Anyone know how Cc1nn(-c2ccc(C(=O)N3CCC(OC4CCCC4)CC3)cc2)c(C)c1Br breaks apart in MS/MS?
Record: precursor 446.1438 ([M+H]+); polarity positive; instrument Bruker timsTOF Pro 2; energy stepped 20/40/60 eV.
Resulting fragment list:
Ion m/z	rel. int.	annotation
129.0584	4	C9H7N+
169.0766	4	C11H9N2+
170.0835	8	C11H10N2+
207.9764	7
249.0030	8	C11H10BrN2+
276.9980	100	C12H10BrN2O+
360.0724	4	C17H19BrN3O+
378.0820	3	C17H21BrN3O2+
446.1450	38	C22H29BrN3O2+
CCS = 214.4
